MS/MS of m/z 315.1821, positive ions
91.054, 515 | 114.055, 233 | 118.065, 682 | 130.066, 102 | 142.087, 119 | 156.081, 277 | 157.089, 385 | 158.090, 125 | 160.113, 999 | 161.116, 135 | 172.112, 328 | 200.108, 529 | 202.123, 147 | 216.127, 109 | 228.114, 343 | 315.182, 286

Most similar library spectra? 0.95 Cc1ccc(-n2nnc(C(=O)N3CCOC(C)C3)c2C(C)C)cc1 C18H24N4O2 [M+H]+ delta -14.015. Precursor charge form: [M+H]+. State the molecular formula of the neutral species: C17H22N4O2. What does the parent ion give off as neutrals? C4H9NO (morpholine) to 228.114. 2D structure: Cc1ccc(-n2nnc(C(=O)N3CCOCC3)c2C(C)C)cc1. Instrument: Bruker timsTOF Pro 2. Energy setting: stepped 20/40/60 eV. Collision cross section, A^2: 176.7.
